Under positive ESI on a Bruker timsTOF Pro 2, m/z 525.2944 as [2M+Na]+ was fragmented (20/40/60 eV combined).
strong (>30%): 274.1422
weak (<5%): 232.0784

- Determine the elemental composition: C14H21NO3
